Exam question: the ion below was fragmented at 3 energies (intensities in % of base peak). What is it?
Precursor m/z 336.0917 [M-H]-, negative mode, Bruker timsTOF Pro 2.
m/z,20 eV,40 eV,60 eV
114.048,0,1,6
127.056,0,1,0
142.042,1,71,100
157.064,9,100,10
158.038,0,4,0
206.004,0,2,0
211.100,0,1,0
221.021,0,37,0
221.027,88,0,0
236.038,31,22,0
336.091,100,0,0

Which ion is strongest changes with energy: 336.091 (C16H18NO5S-) at the low end, 142.042 (C10H6O-) at the high end.
FRAGMENTS	236.038 C11H10NO3S-, 221.027 C11H9O3S-, 157.064 C11H9O-, 142.042 C10H6O-
FORMULA	C16H19NO5S
SMILES	c12ccccc1c(OC)ccc2S(=O)(=O)NC(C(=O)O)C(C)C
